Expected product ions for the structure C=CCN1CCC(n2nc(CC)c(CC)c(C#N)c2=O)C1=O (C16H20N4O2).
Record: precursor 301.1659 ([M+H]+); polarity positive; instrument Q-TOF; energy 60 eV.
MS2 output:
[77.040 [10%], 78.035 [10%], 80.050 [9%], 93.058 [7%], 96.082 [10%], 105.046 [10%], 107.048 [8%], 110.048 [13%], 119.061 [8%], 162.067 [100%], 178.099 [37%], 200.083 [10%]]
